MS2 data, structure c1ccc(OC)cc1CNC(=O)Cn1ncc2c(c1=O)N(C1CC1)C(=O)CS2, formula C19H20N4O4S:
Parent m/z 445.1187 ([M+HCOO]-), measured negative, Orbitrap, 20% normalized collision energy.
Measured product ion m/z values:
strong (>30%): 44.9977 399.1126 [C19H19N4O4S-]
medium (5-30%): 236.0490 [C10H10N3O2S-]
